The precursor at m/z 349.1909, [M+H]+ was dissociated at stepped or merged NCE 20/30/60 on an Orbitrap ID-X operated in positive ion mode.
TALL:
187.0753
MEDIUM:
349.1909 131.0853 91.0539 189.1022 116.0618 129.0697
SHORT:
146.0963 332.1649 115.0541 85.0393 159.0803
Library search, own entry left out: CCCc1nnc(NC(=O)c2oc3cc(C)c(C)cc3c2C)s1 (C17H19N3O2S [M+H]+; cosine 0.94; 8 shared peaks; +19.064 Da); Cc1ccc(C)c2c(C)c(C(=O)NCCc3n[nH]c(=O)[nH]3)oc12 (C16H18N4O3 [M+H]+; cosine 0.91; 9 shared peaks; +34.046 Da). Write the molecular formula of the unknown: C22H24N2O2. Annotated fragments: 187.0753 C12H11O2+; 131.0853 C10H11+; 91.0539 C7H7+. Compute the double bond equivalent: 12. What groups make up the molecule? amide; primary amine; benzene ring; pyrrolidine; furan. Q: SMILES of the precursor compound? Cc1ccc(C)c2c(C)c(C(=O)N3CC(N)C(c4ccccc4)C3)oc12. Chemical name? (3S,4R)-4-phenyl-1-(3,4,7-trimethyl-1-benzofuran-2-carbonyl)pyrrolidin-3-amine.
